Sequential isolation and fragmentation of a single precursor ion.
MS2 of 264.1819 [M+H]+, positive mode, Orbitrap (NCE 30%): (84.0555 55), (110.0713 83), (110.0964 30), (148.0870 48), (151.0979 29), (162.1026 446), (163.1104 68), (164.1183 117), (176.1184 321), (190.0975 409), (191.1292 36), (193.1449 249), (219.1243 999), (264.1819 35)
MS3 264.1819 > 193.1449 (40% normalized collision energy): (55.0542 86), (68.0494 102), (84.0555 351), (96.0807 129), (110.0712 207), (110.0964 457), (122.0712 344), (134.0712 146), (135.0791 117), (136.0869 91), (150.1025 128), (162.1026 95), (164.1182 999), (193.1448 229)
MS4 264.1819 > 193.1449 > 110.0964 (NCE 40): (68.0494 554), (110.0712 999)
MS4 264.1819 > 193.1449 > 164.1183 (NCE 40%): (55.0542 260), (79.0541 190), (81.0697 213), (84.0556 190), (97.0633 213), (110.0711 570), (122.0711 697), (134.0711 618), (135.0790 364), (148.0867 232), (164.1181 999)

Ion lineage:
C13H22N5O+ -(C3H5NO)-> C10H17N4+ -(C3H5N3)-> C7H12N+
C13H22N5O+ -(C3H5NO)-> C10H17N4+ -(CH3N)-> C9H14N3+
FORMULA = C13H21N5O
SMILES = CCNC(=O)N1CC(c2n[nH]c(C)n2)C(C2CC2)C1
